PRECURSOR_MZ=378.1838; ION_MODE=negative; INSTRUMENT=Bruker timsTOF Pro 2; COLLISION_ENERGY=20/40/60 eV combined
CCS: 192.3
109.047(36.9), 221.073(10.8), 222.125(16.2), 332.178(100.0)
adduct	[M+HCOO]-
neutral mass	333.1853
formula	C18H24FN3O2
fragments	332.178 C18H23FN3O2-, 222.125 C11H16N3O2-, 109.047 C7H6F-
neutral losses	CH2O2 (formic acid from the adduct) to 332.178
name	N-[2-({6,6-dimethyl-3-azabicyclo[3.1.0]hexane-3-carbonyl}amino)ethyl]-2-(3-fluorophenyl)acetamide
smiles	CC1(C)C2CN(C(=O)NCCNC(=O)Cc3cccc(F)c3)CC21
